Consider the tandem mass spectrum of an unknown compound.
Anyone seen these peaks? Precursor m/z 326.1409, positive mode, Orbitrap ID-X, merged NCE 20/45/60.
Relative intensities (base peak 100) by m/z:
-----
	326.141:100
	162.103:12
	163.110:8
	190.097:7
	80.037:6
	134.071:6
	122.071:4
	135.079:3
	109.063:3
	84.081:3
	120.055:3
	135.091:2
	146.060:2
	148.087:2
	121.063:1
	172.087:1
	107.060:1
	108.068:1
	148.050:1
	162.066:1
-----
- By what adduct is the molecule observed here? [M+H]+
- Monoisotopic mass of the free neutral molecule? 325.1339
- Formula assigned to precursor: C17H17FN5O+
- For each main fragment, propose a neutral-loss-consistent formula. 163.110 C9H13N3+; 162.103 C9H12N3+; 80.037 C4H4N2+
- Can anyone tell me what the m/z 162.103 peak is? C9H12N3+
- Proposed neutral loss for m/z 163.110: C8H4FN2O
- Which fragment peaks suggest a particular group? 84.081 = tetrahydropyridinium (piperidine type)
- Based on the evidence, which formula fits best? C17H16FN5O
- What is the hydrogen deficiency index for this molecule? 12
- What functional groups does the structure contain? aniline nitrogen; benzene ring; piperidine; pyrimidine; aryl fluoride
- Putative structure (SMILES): Fc1ccccc1-c1noc(-c2cncnc2N2CCCCC2)n1
